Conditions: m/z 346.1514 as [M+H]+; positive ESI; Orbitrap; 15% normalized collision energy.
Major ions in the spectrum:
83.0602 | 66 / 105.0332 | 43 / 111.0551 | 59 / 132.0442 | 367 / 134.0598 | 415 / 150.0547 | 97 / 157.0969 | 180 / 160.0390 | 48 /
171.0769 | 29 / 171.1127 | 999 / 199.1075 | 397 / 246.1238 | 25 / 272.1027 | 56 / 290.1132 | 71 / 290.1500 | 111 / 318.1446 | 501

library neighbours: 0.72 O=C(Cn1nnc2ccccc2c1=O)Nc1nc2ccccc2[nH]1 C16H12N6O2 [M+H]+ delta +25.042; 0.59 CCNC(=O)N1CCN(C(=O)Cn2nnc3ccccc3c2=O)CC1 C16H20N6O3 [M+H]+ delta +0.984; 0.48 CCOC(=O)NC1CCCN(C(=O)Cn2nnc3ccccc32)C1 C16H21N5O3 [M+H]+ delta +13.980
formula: C16H19N5O4
fragments: 199.1075 C9H15N2O3+; 171.1127 C8H15N2O2+; 157.0969 C7H13N2O2+; 111.0551 C5H7N2O+; 83.0602 C4H7N2+
groups: amide; carbamate; benzene ring; piperazine
smiles: CCOC(=O)N1CCN(C(=O)Cn2nnc3ccccc3c2=O)CC1
